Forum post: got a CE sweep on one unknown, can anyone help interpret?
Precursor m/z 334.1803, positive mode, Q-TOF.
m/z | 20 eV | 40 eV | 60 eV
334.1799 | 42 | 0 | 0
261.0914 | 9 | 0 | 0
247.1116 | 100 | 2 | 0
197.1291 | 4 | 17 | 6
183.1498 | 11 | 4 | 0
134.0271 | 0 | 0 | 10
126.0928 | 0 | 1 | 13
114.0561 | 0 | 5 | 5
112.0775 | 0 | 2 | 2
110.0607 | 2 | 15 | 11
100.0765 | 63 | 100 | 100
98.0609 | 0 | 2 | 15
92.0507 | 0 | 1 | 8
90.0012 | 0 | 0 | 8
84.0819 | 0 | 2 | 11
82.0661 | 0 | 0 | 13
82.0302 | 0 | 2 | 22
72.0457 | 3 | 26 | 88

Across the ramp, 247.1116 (C10H19N2O3S+) is the base peak at the low end and 100.0765 (C5H10NO+) at the high end.
What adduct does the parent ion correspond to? [M+H]+
What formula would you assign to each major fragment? 247.1116 C10H19N2O3S+; 183.1498 C10H19N2O+; 134.0271 C4H8NO2S+; 126.0928 C7H12NO+; 110.0607 C6H8NO+; 100.0765 C5H10NO+; 98.0609 C5H8NO+; 84.0819 C5H10N+
Formula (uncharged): C14H27N3O4S
Enter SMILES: CCN(CC)C(=O)N1CCCC(S(=O)(=O)N2CCOCC2)C1
